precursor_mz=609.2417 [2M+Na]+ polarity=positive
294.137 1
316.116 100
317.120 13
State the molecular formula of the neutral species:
C15H19NO5
Label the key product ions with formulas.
316.116 C15H19NNaO5+
Which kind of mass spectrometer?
Bruker timsTOF Pro 2
Collision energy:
40 eV
CCS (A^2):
223.6
